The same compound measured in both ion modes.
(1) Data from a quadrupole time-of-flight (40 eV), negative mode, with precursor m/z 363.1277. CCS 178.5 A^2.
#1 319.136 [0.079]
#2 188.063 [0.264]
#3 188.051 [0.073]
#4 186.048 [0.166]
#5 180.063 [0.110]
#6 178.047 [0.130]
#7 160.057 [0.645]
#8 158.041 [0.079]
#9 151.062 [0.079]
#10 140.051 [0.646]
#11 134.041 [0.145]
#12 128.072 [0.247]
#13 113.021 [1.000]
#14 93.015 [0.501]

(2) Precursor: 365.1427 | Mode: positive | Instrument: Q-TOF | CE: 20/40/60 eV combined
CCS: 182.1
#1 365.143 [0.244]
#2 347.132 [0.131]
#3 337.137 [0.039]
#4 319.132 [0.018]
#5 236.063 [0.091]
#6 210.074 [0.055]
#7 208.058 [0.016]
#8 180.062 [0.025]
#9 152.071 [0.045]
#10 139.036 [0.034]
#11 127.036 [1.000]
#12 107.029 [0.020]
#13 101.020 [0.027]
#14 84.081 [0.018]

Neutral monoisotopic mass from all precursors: 364.1350 from 363.1277 as [M-H]-, 364.1354 from 365.1427 as [M+H]+.
- Which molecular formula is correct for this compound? C17H18F2N4O3
- Major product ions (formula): from the [M+H]+ precursor, 347.132 C17H17F2N4O2+, 236.063 C11H8F2N3O+, 127.036 C7H5F2+
- Structure, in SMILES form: Cc1c(C(=O)N2CCCC(C(=O)O)C2)nnn1Cc1ccc(F)cc1F
- Name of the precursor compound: 1-{1-[(2,4-difluorophenyl)methyl]-5-methyl-1H-1,2,3-triazole-4-carbonyl}piperidine-3-carboxylic acid
